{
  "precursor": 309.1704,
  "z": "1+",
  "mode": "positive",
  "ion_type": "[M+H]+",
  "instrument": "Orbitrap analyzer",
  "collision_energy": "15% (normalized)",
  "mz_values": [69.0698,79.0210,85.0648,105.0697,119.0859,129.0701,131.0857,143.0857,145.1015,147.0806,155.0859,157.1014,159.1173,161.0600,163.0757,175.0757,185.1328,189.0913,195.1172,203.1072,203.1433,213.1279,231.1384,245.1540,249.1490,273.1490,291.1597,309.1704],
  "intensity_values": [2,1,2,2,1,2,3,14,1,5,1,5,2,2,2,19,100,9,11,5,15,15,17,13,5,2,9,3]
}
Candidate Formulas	C17H24O5 (+2.4 ppm), C11H17FN10 (+3.1 ppm), C15H26F2O2S (+3.1 ppm); 12 CHNOPSFCl formulas within 5 ppm
Formula	C17H24O5
Fragments	245.1540 C16H21O2+; 231.1384 C15H19O2+; 213.1279 C15H17O+; 203.1433 C14H19O+; 195.1172 C15H15+; 185.1328 C14H17+; 175.0757 C11H11O2+; 143.0857 C11H11+
Np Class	Terpenoids; Sesquiterpenoids
Name	Inulicin
Smiles	C=C1C(=O)OC2CC(C)=C(C(C)CCCOC(C)=O)C(O)C12
